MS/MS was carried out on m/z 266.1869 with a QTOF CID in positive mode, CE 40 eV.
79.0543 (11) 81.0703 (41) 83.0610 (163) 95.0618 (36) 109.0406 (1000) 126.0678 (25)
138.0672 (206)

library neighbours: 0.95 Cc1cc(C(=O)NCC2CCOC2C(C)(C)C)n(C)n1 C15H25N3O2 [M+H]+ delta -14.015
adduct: [M+H]+
formula: C14H23N3O2
groups: amide; pyrazole
smiles: Cn1nccc1C(=O)NCC1CCOC1C(C)(C)C
